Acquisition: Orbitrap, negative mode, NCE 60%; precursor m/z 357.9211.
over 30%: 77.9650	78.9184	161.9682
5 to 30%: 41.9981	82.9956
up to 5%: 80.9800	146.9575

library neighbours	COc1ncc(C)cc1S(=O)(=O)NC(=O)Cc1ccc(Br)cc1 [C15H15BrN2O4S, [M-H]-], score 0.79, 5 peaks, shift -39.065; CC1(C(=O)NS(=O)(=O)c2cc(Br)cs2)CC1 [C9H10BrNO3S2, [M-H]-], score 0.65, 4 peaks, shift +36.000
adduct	[M-H]-
formula	C12H10BrNO3S2
fragments	161.9682 C4H4NO2S2-; 78.9184 Br-; 77.9650 NO2S-
diagnostic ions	78.9184 = bromide, 41.9981 = cyanate
smiles	O=C(Cc1ccc(Br)cc1)NS(=O)(=O)c1cccs1
